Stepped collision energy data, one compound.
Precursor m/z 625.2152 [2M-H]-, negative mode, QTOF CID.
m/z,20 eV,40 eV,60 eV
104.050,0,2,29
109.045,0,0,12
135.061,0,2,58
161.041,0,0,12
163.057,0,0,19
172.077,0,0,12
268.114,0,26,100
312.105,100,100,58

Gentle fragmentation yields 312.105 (C18H15FNO3-) as the main ion, while stronger fragmentation makes 268.114 (C17H15FNO-) the main ion.
Which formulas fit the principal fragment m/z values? 312.105 C18H15FNO3-; 268.114 C17H15FNO-; 172.077 C11H10NO-; 163.057 C10H8FO-; 161.041 C10H6FO-; 135.061 C9H8F-; 109.045 C7H6F-; 104.050 C7H6N-. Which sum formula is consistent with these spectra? C18H16FNO3. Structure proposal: O=C(O)c1cccc(CNC(=O)C2CC2c2ccc(F)cc2)c1.
